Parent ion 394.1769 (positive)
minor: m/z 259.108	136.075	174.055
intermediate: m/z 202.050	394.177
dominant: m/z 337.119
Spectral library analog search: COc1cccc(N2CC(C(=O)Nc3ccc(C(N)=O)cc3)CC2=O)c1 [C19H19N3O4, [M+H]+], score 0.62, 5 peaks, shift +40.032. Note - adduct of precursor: [M+H]+. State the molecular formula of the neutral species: C22H23N3O4. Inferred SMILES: COc1cccc(N2CC(C(=O)Nc3ccc(C(=O)NC4CC4)cc3)CC2=O)c1. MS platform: Bruker timsTOF Pro 2. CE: 20 eV. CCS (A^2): 199.9.
